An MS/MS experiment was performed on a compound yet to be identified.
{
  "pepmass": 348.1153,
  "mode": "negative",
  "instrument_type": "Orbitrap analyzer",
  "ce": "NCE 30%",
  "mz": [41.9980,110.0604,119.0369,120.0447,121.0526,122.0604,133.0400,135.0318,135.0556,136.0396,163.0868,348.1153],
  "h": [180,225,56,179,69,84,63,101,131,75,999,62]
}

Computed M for [M-H]-: 348.1153 + 1.0073 = 349.1226
5 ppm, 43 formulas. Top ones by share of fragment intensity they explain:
C20H16FN3O2 -0.2 ppm, 100%
C11H19N5O8 -2.3 ppm, 100%
C17H17F2N3O3 -3.5 ppm, 100%
Fragments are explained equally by C17H17F2N3O3 and C11H19N5O8; identified formula C17H17F2N3O3 (-3.5 ppm, RDBE 10).
Working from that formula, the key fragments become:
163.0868 C9H11N2O-, loss of C8H5F2NO2
135.0556 C7H7N2O-, loss of C10H9F2NO2
120.0447 C7H6NO-, loss of C10H10F2N2O2
110.0604 C6H8NO-, loss of C11H8F2N2O2
41.9980 CNO-, loss of C16H16F2N2O2; cyanate
All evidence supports C17H17F2N3O3 with the connectivity CC(C(=O)Nc1cccc(OC(F)F)c1)n1nc2c(cc1=O)CCC2.
